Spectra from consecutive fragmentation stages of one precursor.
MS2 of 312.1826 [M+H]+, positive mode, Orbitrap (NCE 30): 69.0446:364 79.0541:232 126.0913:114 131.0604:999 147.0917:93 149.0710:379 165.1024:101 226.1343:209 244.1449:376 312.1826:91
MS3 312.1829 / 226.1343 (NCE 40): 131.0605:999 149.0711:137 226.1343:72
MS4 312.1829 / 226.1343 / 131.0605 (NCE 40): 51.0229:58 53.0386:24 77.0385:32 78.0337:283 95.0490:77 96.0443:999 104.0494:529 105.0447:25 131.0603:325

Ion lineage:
C17H22N5O+, minus C3H6N2O gives C14H16N3+, minus C6H9N gives C8H7N2+
- What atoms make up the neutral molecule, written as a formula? C17H21N5O
- Identify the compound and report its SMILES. OC1CC(Cn2cccn2)CC1NCc1cc2ccccn2n1
